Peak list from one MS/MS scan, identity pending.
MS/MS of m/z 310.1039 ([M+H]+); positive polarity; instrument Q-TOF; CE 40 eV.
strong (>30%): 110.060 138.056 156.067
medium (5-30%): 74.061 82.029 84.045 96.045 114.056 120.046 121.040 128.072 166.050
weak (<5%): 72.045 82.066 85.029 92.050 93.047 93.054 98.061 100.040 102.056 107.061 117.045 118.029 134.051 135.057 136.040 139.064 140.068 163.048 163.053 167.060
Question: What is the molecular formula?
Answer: C13H15N3O6
Question: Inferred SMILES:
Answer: CC(O)(CNC(=O)CCc1nc(-c2ccco2)no1)C(=O)O
